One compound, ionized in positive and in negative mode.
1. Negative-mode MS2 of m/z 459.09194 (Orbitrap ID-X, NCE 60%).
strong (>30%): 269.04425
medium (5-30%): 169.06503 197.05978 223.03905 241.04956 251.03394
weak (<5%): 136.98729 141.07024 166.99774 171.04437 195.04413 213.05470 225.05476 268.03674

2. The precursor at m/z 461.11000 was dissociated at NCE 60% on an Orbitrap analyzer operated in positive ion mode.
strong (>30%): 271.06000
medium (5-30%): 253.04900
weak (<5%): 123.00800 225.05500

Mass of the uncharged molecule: 460.0992 from 459.09194 as [M-H]-; 460.1027 from 461.11000 as [M+H]+.
FORMULA	C22H20O11
FRAGMENTS	from the [M+H]+ precursor, 271.06000 C15H11O5+; 253.04900 C15H9O4+
CLASS	Flavonoids
NP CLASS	Shikimates and Phenylpropanoids / Flavonoids
SMILES	COC(=O)C1OC(Oc2cc3oc(-c4ccccc4)cc(=O)c3c(O)c2O)C(O)C(O)C1O
NAME	Baicalin methyl ester
MAIN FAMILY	Lamiaceae
